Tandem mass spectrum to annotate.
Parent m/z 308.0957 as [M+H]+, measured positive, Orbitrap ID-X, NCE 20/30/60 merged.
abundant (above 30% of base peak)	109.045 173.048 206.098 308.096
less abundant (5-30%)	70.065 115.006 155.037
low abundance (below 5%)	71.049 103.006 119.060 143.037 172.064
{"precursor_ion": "C15H16ClFN3O+", "fragments": "206.098 C12H13FNO+; 155.037 C7H8ClN2+; 109.045 C7H6F+", "formula": "C15H15ClFN3O", "smiles": "O=C(Cc1ccc(F)cc1)N1CC(Cn2cc(Cl)cn2)C1"}
